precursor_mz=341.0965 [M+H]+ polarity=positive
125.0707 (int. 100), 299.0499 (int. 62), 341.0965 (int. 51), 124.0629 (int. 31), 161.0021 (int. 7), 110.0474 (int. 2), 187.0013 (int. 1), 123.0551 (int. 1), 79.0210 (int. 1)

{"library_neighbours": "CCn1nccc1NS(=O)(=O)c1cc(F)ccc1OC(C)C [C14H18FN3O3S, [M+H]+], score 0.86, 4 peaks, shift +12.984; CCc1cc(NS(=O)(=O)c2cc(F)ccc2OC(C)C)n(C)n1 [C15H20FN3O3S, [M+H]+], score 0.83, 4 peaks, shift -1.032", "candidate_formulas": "C15H17FN2O4S (-0.2 ppm), C10H18ClFN6O2S (+2.3 ppm), C16H10F2N6O (+2.4 ppm), C18H16N2O3S (+3.1 ppm); 49 CHNOPSFCl formulas within 5 ppm", "formula": "C15H17FN2O4S", "precursor_ion": "C15H18FN2O4S+", "fragments": "299.0499 C12H12FN2O4S+; 125.0707 C6H9N2O+; 124.0629 C6H8N2O+", "smiles": "COc1ncccc1NS(=O)(=O)c1cc(F)ccc1OC(C)C", "instrument": "Orbitrap ID-X", "collision_energy": "20% (normalized)"}
